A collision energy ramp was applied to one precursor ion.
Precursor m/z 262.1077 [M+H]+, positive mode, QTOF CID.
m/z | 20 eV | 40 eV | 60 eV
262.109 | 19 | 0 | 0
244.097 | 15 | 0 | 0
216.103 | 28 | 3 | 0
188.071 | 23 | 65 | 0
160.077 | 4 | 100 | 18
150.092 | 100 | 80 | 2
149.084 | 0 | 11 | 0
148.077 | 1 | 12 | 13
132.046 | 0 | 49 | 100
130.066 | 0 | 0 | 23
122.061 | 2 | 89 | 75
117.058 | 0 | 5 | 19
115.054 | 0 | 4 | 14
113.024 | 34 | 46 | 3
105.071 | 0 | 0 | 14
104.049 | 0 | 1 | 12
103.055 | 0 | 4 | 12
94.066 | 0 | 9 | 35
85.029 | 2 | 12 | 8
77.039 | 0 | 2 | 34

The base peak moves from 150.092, C9H12NO+, at the lowest energy to 132.046, C8H6NO+, at the highest.
Which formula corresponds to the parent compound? C14H15NO4. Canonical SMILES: O=C(O)C1CC1C(=O)N1CCCc2cccc(O)c21. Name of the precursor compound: rac-(1R,2R)-2-(8-hydroxy-1,2,3,4-tetrahydroquinoline-1-carbonyl)cyclopropane-1-carboxylic acid.
